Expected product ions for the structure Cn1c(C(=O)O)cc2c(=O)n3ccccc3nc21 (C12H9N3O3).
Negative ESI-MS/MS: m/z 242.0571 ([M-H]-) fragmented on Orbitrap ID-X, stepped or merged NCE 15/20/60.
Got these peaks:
strong (>30%): 198.0668 [C11H8N3O-]
medium (5-30%): 63.0109 78.0342 118.0408 141.0450 242.0572 [C12H8N3O3-]
